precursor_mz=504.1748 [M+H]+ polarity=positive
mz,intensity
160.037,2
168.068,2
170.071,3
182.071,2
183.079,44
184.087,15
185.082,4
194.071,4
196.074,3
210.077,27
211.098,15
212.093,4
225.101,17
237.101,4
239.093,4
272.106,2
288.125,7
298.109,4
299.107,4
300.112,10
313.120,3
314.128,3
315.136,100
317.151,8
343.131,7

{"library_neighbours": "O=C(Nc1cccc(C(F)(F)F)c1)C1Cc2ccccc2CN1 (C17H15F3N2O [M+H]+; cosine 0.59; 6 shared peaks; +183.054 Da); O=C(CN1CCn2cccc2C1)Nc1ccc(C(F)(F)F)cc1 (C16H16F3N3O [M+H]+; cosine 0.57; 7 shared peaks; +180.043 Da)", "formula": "C26H20F3N7O", "class": "Benzenoids > Benzene and substituted derivatives > Anilides", "smiles": "Cc1ccc(C(=O)Nc2cccc(C(F)(F)F)c2)cc1Nc1nc(-c2cccnc2)nc2nn(C)cc12", "name": "NVP-BHG712 isomer", "instrument": "Orbitrap ID-X", "collision_energy": "NCE 60%"}
